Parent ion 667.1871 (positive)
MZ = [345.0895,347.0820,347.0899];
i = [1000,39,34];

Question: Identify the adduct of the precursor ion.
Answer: [2M+Na]+
Question: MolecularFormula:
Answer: C15H18N2O4S
Question: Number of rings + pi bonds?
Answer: 8
Question: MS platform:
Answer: Bruker timsTOF Pro 2
Question: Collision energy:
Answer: 40 eV
Question: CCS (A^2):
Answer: 255.0
